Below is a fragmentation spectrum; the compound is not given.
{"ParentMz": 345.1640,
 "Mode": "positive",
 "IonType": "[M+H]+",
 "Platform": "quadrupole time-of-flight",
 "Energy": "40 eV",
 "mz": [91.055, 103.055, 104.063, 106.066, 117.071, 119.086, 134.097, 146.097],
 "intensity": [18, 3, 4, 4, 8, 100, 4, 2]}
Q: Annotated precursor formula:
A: C19H25N2O2S+
Q: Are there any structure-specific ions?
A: 91.055 = benzyl/tropylium
Q: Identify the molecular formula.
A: C19H24N2O2S
Q: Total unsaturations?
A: 9
Q: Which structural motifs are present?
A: sulfonamide, benzene ring, pyridine
Q: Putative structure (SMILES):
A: CCc1ccc(CS(=O)(=O)NCC2(c3ccccn3)CCC2)cc1
